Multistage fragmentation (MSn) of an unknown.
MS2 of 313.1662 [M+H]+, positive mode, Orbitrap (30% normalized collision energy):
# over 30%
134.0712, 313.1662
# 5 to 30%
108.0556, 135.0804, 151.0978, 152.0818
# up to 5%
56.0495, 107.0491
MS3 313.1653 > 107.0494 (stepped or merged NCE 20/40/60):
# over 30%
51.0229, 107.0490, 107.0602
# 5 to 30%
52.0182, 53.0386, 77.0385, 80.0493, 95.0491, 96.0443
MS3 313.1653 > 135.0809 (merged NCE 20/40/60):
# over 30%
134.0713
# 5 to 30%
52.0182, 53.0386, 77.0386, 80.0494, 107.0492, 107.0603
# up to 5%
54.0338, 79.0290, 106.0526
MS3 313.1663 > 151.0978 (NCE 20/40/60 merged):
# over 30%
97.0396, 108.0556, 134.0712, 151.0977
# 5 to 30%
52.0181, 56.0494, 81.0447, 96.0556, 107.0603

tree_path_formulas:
C17H21N4O2+ -(C10H14N4O)-> C7H7O+
C17H21N4O2+ -(C8H10N4O)-> C9H11O+
C17H21N4O2+ -(C10H10O2)-> C7H11N4+
Question: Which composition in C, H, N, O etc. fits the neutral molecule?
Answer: C17H20N4O2
Question: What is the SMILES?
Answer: CCOc1ccc(CC(=O)NC2CN(c3cnccn3)C2)cc1
Question: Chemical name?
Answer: 2-(4-ethoxyphenyl)-N-[1-(pyrazin-2-yl)azetidin-3-yl]acetamide
